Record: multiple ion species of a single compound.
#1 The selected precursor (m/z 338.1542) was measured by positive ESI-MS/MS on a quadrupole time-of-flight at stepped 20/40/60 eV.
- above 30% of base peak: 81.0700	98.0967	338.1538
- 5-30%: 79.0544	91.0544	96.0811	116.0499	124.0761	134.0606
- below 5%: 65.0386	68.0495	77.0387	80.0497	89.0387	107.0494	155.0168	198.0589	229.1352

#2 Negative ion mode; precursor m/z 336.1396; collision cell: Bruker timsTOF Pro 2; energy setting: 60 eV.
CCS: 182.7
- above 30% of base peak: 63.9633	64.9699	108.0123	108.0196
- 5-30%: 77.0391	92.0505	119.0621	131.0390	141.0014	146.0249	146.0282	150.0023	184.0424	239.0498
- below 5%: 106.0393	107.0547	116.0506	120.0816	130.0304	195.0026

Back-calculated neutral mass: 337.1469 from 338.1542 as [M+H]+, 337.1469 from 336.1396 as [M-H]-.
Provide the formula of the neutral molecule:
C16H23N3O3S
Annotate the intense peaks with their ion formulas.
from the [M-H]- precursor, 184.0424 C8H10NO2S-, 150.0023 C7H4NOS-, 108.0123 C2H6NO2S-, 64.9699 HO2S-, 63.9633 O2S-
Structure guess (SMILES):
CCNS(=O)(=O)c1cccc(CNC(=O)N2CC3CCC3C2)c1
